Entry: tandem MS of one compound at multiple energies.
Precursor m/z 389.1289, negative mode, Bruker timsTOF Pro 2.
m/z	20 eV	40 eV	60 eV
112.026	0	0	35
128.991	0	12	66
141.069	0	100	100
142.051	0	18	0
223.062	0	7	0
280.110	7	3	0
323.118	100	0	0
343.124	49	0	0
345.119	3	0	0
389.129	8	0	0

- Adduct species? [M+HCOO]-
- Empirical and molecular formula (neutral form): C16H22ClFN2O3
- Which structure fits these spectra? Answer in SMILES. CC(C)C(NC(=O)NCC1(O)CCOC1)c1ccc(Cl)cc1F
